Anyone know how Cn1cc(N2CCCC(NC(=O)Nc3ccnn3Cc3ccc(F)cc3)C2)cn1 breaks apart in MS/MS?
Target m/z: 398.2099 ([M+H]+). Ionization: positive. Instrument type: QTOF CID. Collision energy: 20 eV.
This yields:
109.046;13(C7H6F+) 164.119;35 181.146;100 192.094;11(C10H11FN3+) 207.125;26(C10H15N4O+) 218.073;41(C11H9FN3O+) 398.211;54(C20H25FN7O+)
CCS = 190.9
